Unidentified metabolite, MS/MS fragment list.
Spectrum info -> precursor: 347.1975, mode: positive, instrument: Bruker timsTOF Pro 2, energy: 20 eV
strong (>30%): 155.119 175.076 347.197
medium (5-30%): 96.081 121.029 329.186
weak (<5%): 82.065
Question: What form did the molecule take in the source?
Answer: [M+H]+
Question: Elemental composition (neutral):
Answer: C19H26N2O4
Question: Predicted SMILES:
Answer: CNC(=O)CC1(O)CCCN(C(=O)c2ccc(OC3CCC3)cc2)C1
